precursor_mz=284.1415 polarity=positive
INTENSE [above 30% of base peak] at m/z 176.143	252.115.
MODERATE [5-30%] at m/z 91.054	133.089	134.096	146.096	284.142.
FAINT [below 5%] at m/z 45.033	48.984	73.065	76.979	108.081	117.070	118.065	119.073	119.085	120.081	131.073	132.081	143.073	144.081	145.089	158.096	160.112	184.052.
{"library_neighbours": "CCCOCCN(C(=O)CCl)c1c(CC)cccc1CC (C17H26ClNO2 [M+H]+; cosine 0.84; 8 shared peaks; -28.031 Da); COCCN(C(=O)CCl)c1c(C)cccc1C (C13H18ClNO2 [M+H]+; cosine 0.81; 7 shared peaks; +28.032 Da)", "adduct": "[M+H]+", "neutral_mass": "283.1339", "formula": "C15H22ClNO2", "fragments": "252.115 C14H19ClNO+, 176.143 C12H18N+, 134.096 C9H12N+, 133.089 C9H11N+, 91.054 C7H7+", "neutral_losses": "CH4O (methanol) to 252.115", "diagnostic_ions": "91.054 = benzyl/tropylium", "smiles": "C(=O)(CCl)N(c1c(C)cccc1CC)C(C)COC", "name": "Metolachlor", "instrument": "Orbitrap ID-X, MSn scans merged into one pseudo-MS2", "collision_energy": "merged NCE 15/20/40/60"}
